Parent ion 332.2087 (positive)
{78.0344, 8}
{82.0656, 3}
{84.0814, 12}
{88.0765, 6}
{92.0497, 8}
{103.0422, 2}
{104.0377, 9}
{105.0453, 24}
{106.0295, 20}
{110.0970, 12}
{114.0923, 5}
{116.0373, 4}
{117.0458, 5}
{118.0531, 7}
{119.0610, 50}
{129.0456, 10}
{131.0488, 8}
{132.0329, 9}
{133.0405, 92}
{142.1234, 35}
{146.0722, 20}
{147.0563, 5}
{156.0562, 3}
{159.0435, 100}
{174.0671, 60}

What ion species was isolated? [M+H]+. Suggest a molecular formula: C17H25N5O2. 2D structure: COCCN1CCCC(NC(=O)c2c[nH]cc2-c2cnn(C)c2)C1. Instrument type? Bruker timsTOF Pro 2. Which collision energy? 60 eV. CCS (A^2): 184.2.
